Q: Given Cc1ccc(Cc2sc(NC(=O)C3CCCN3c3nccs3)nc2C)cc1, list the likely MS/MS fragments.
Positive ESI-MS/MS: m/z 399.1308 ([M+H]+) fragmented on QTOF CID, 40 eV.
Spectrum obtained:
HIGH (above 30% of base peak): m/z 153.049 [C7H9N2S+]
MID (5-30%): m/z 155.045, 181.043 [C8H9N2OS+]
Ion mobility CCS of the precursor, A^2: 199.3
